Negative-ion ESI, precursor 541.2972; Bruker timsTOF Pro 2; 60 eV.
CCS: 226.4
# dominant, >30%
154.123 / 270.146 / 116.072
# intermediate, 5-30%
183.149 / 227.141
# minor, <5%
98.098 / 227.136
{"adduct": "[2M-H]-", "formula": "C12H21N3O4", "fragments": "270.146 C12H20N3O4-; 227.141 C11H19N2O3-; 183.149 C10H19N2O-; 154.123 C9H16NO-; 116.072 C5H10NO2-", "smiles": "CC(C)N(CC(=O)O)C(=O)C1CCCN(C(N)=O)C1"}
